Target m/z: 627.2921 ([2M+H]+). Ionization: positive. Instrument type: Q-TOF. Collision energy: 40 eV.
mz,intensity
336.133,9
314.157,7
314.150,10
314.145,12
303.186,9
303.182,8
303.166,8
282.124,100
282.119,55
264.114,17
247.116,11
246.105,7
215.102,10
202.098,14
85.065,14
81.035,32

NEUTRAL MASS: 313.1426
FORMULA: C17H19N3O3
PRECURSOR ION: C34H39N6O6+
FRAGMENTS: 282.124 C16H16N3O2+, 264.114 C16H14N3O+, 85.065 C5H9O+
GROUPS: lactam, methoxy, benzene ring
SMILES: COC(c1nc(-c2cccc(N3CCCC3=O)c2)no1)C1CC1
